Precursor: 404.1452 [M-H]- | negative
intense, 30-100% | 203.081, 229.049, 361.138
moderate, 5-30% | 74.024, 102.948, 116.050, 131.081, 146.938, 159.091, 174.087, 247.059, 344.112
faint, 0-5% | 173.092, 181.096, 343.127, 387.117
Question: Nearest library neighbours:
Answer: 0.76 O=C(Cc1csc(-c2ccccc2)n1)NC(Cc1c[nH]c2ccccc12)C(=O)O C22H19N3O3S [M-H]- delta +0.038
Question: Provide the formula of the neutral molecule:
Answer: C19H23N3O7
Question: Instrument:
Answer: Orbitrap ID-X
Question: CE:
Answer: 30% (normalized)
